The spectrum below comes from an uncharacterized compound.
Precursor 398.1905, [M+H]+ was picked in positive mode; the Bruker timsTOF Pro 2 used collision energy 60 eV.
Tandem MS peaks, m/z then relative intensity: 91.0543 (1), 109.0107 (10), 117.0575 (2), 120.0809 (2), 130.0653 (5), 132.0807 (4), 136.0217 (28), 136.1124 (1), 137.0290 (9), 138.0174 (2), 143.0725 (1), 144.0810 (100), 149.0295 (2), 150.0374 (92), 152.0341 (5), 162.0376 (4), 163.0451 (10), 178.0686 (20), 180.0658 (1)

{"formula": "C22H27N3O2S", "groups": "amide, aniline nitrogen, thioether, benzene ring", "smiles": "Cc1cc(C)c(NC(=O)CNC(=O)CN2CCCSc3ccccc32)c(C)c1", "name": "2-(2,3,4,5-tetrahydro-1,5-benzothiazepin-5-yl)-N-{[(2,4,6-trimethylphenyl)carbamoyl]methyl}acetamide"}
